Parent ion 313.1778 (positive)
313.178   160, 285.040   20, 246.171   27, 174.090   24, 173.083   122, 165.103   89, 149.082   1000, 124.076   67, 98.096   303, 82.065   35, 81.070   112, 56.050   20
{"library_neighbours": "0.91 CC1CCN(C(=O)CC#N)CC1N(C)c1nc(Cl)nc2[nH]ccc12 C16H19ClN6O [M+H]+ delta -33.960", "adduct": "[M+H]+", "formula": "C16H20N6O", "fragments": "173.083 C9H9N4+; 165.103 C9H13N2O+; 149.082 C7H9N4+; 124.076 C7H10NO+; 98.096 C6H12N+; 82.065 C5H8N+; 81.070 C6H9+", "smiles": "CC1CCN(C(=O)CC#N)CC1N(C)c1ncnc2[nH]ccc12", "name": "Tofacitinib", "instrument": "Orbitrap ID-X", "collision_energy": "45% (normalized)"}
